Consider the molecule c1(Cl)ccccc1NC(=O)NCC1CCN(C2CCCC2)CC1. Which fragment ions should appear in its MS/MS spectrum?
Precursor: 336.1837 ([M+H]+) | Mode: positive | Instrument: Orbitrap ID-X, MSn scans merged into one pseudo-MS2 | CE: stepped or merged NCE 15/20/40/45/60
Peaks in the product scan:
# Short (<5%)
44.0495 [C2H6N+], 56.0495 [C3H6N+], 81.0699 [C6H9+], 96.0808 [C6H10N+], 183.1854 [C11H23N2+]
# Medium (5-30%)
69.0698 [C5H9+], 128.0263 [C6H7ClN+], 141.1023 [C7H13N2O+], 166.1591 [C11H20N+], 209.1648 [C12H21N2O+]
# Tall (>30%)
98.0965 [C6H12N+], 336.1835 [C18H27ClN3O+]
